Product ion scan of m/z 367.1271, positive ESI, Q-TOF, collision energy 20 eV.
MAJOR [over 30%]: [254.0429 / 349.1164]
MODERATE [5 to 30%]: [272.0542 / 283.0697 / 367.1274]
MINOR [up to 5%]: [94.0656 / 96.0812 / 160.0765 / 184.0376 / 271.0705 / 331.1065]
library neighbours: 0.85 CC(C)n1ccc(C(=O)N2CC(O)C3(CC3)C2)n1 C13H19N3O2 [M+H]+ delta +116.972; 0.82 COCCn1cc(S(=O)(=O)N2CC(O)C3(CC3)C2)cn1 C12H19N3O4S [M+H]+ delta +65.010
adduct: [M+H]+
formula: C18H17F3N2O3
fragments: 349.1164 C18H16F3N2O2+, 283.0697 C13H10F3N2O2+, 271.0705 C12H10F3N2O2+, 254.0429 C12H7F3NO2+
smiles: Cc1oc(-c2cccc(C(F)(F)F)c2)nc1C(=O)N1CC(O)C2(CC2)C1
